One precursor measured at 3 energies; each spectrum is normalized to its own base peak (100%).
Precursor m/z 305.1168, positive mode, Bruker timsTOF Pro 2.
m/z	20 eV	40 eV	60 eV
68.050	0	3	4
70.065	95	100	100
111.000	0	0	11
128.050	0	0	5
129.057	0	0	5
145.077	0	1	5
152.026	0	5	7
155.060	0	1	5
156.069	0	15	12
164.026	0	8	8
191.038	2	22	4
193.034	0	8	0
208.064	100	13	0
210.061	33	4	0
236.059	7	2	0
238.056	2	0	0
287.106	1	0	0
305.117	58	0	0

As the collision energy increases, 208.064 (C10H11ClN3+) gives way to 70.065 (C4H8N+) as the dominant ion.
Question: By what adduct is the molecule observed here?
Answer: [M+H]+
Question: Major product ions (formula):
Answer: 208.064 C10H11ClN3+, 191.038 C10H8ClN2+, 156.069 C10H8N2+, 111.000 C6H4Cl+, 70.065 C4H8N+
Question: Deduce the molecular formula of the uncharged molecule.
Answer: C15H17ClN4O
Question: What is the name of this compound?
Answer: N-[1-(3-chlorophenyl)-5-methyl-1H-pyrazol-4-yl]pyrrolidine-2-carboxamide
Question: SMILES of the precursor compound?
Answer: Cc1c(NC(=O)C2CCCN2)cnn1-c1cccc(Cl)c1
